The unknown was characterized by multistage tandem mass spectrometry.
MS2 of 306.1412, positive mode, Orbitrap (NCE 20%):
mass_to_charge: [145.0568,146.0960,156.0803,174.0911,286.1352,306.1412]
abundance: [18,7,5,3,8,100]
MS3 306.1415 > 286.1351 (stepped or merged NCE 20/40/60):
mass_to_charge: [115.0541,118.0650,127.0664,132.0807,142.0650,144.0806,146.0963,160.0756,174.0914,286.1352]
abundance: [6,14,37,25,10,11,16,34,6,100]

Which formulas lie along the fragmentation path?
C16H18F2N3O+ -(FH)-> C16H17FN3O+
Adduct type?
[M+H]+
Which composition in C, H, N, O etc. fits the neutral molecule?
C16H17F2N3O
Proposed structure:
Cc1cc(C(F)F)nn1CC(=O)N1c2ccccc2CC1C
